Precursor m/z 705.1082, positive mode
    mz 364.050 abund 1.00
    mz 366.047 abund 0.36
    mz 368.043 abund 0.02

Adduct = [2M+Na]+
Formula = C14H16ClN3O3S
Rdbe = 8
Instrument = Bruker timsTOF Pro 2
Collision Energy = 20 eV
Ccs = 246.6
